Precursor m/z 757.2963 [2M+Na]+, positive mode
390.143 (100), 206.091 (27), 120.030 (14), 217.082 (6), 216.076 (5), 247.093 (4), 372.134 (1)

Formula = C20H21N3O4
Smiles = COC1CC(c2nnc(C)o2)N(C(=O)COc2ccc3ccccc3c2)C1
Instrument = Bruker timsTOF Pro 2
Collision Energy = 60 eV
Ccs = 260.8
